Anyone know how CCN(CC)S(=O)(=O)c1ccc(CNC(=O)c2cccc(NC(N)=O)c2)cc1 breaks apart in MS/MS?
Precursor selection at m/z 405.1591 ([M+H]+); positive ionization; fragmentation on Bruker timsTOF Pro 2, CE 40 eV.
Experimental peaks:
(72.081,17)
(89.039,3)
(91.055,8)
(106.065,10)
(120.045,27)
(134.097,4)
(136.064,3)
(139.056,27)
(146.024,39)
(147.104,3)
(162.128,100)
(163.051,36)
(199.087,6)
(225.102,9)
(241.097,9)
(251.082,16)
(267.077,9)
(268.109,4)
